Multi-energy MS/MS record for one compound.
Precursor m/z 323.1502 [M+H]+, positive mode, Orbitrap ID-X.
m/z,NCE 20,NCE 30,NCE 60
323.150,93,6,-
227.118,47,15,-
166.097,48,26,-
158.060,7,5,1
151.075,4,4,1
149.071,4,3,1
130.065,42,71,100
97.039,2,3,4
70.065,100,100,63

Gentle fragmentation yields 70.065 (C4H8N+) as the main ion, while stronger fragmentation makes 130.065 (C9H8N+) the main ion.
{"formula": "C18H18N4O2", "smiles": "O=C(Cc1c[nH]c2ccccc12)N1CCC(Oc2cnccn2)C1"}
